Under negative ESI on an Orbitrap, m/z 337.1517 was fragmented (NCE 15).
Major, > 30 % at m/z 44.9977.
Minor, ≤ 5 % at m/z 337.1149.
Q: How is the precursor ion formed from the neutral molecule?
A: [M+HCOO]-
Q: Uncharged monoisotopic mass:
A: 292.1535
Q: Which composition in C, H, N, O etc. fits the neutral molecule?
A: C14H20N4O3
Q: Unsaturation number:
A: 7
Q: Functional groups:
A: amide, urea, pyridine, piperazine
Q: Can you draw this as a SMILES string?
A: CCNC(=O)N1CCN(C(=O)c2ccn(C)c(=O)c2)CC1
